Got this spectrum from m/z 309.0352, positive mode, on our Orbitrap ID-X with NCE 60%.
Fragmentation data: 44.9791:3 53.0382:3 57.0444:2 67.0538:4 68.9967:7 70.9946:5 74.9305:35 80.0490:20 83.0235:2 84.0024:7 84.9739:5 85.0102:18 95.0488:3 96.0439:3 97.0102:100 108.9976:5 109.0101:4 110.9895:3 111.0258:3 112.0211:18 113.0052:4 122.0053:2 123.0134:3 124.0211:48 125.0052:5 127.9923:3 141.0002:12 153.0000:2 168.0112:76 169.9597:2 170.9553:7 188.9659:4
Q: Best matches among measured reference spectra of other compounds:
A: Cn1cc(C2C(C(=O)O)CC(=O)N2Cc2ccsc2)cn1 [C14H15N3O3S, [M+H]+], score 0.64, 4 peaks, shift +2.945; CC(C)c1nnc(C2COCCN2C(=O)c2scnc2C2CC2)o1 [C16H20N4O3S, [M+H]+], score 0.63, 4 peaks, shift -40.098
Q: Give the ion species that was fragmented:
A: [M+H]+
Q: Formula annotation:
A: C13H12N2O3S2
Q: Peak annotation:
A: 168.0112 C7H6NO2S+, 125.0052 C6H5OS+, 124.0211 C6H6NS+, 112.0211 C5H6NS+, 108.9976 C5H3NS+, 97.0102 C5H5S+, 85.0102 C4H5S+, 84.0024 C4H4S+
Q: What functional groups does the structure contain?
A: carboxylic acid, amide, thiophene
Q: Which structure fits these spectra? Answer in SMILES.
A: OC(=O)c1ccc(C(C)=NNC(=O)Cc2cccs2)s1
